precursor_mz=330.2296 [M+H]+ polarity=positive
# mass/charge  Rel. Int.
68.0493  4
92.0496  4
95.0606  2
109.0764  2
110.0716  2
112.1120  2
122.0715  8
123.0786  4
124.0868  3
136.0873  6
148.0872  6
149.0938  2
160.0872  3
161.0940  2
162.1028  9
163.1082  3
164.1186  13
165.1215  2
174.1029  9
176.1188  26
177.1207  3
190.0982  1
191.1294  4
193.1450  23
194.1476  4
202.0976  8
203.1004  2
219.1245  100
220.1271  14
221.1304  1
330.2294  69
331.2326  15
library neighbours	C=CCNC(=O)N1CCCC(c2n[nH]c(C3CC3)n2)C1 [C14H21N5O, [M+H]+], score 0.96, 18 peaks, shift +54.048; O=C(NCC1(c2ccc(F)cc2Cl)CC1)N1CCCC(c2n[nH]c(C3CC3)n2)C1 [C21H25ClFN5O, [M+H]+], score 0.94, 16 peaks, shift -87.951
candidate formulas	C15H28FN5O2 (-1.2 ppm), C18H27N5O (+2.3 ppm), C16H32N3O2P (-2.7 ppm), C13H27F4N5 (+6.3 ppm); 10 CHNOPSFCl formulas within 10 ppm
formula	C18H27N5O
groups	urea; piperidine
smiles	O=C(NCC1CC=CCC1)N1CCCC(c2n[nH]c(C3CC3)n2)C1
instrument	Bruker timsTOF Pro 2
collision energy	stepped 20/40/60 eV
ccs	182.5
